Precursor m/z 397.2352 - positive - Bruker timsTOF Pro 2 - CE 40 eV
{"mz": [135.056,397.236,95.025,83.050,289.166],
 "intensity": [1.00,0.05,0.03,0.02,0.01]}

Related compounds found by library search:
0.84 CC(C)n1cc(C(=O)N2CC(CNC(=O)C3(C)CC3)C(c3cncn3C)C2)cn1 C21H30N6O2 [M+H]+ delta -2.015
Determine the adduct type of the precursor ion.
[M+H]+
What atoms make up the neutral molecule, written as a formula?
C21H28N6O2
State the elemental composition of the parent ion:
C21H29N6O2+
Fragment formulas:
135.056 C7H7N2O+; 95.025 C4H3N2O+
Substructure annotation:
amide, pyrrolidine, imidazole, pyrazole
Structure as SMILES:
Cn1cncc1C1CN(C(=O)c2cnn(C3CC3)c2)CC1CNC(=O)C1(C)CC1
